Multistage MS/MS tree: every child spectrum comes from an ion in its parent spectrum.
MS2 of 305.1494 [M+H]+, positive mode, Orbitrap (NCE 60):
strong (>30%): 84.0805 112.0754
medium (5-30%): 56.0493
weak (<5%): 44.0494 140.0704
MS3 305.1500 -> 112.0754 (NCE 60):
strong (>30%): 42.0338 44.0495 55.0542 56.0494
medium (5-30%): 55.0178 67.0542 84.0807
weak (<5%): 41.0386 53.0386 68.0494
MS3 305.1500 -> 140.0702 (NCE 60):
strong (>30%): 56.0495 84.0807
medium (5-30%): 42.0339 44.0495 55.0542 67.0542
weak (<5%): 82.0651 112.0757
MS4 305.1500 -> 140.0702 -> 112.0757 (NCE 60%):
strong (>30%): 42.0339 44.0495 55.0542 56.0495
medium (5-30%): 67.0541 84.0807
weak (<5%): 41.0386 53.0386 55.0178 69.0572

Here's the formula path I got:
C16H21N2O4+ -(C10H11NO3)-> C6H10NO+
C16H21N2O4+ -(C9H11NO2)-> C7H10NO2+ -(CO)-> C6H10NO+
FORMULA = C16H20N2O4
SMILES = CN(Cc1ccc(C(=O)O)cc1)C(=O)CN1CCCCC1=O
